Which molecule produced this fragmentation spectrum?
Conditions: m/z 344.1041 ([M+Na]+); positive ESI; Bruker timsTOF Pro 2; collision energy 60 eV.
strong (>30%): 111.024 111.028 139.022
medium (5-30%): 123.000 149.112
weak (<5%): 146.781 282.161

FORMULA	C15H19N3O3S
SMILES	COC1CC(c2nnc(C)o2)N(C(=O)c2cc(C)sc2C)C1
